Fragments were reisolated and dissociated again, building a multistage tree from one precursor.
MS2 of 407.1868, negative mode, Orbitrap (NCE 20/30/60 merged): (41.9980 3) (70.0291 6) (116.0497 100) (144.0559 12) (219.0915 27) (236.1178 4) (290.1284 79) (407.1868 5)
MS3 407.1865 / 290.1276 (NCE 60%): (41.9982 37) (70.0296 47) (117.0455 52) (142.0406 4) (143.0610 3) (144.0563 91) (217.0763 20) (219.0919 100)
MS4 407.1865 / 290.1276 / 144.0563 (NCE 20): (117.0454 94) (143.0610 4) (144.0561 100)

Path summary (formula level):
C26H23N4O-, minus C8H7N gives C18H16N3O-, minus C10H10O gives C8H6N3-
State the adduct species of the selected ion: [M-H]-
Formula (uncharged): C26H24N4O
Proposed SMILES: O=C(CCn1ccc2ccccc21)NC(Cc1ccccc1)c1nc2ccccc2[nH]1
